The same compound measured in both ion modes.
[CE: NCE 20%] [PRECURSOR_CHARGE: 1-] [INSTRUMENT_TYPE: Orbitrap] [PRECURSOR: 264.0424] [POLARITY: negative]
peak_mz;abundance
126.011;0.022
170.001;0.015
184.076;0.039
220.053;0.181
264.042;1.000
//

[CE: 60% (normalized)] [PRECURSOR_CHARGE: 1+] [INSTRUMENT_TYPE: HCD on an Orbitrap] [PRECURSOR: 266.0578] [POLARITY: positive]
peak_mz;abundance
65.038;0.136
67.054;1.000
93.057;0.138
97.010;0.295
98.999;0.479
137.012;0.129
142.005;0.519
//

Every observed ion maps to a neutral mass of 265.0497 from 264.0424 as [M-H]-, 265.0505 from 266.0578 as [M+H]+.
- Identify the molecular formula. C13H12ClNO3
- Product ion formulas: from the [M-H]- precursor, 220.053 C12H11ClNO-; 184.076 C12H10NO-
- Putative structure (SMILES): O=C(O)c1ccc(NC(=O)C2CC=CC2)cc1Cl
